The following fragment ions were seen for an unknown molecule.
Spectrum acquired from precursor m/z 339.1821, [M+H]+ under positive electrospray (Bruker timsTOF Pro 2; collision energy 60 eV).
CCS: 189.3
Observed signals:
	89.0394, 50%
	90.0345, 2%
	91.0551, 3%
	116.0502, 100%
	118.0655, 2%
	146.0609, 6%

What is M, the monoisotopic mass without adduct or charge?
338.1743
What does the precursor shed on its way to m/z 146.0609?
C10H15N3O
Marker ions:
91.0551 = benzyl/tropylium
Molecular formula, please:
C19H22N4O2
Unsaturation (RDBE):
11
Which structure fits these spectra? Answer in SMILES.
c1cc(C#N)cc(CN2CCC3(CC2)CC3c2nnc(C)o2)c1OC
